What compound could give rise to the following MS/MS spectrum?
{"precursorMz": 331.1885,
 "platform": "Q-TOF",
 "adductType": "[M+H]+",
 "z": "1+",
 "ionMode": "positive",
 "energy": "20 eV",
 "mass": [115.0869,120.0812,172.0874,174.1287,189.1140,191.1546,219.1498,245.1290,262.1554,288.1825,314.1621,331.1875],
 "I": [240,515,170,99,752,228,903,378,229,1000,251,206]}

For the [M+H]+ case the neutral comes to 331.1885 - 1.0073 = 330.1812 Da.
Q: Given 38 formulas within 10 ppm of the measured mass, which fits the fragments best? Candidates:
C13H23FN6O3 -1.0 ppm, 81%
C16H22N6O2 +2.4 ppm, 100%
C11H22F4N6O +6.4 ppm, 70%
Best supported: C16H22N6O2, mass error +2.4 ppm, RDBE 9.
Major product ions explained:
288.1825 C15H22N5O+, loss of isocyanic acid (CHNO)
245.1290 C14H17N2O2+, loss of C2H6N4
219.1498 C13H19N2O+, loss of C3H4N4O
189.1140 C10H13N4+, loss of C6H10N2O2
120.0812 C8H10N+, loss of C8H13N5O2
Our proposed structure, CC(C)C(NC(N)=O)C(=O)NCc1ccccc1Cn1cncn1, matches the formula C16H22N6O2.
